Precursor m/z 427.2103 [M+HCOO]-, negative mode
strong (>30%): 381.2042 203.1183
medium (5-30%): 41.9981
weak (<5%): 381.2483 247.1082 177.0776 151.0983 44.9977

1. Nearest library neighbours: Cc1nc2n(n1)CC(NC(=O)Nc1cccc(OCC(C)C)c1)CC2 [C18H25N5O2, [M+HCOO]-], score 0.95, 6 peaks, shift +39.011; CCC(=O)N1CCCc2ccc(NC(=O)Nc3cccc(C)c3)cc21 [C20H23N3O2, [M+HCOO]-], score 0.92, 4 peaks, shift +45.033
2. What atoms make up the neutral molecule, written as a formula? C20H26N6O2
3. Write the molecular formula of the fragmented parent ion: C21H27N6O4-
4. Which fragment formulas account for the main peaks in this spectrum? 381.2042 C20H25N6O2-; 203.1183 C12H15N2O-; 151.0983 C7H11N4-; 41.9981 CNO-
5. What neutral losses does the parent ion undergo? CH2O2 (formic acid from the adduct) to 381.2042
6. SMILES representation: Cc1nnc2n1CC(NC(=O)Nc1cccc(CN3CCCCC3=O)c1)CC2
7. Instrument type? Orbitrap ID-X
8. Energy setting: NCE 20
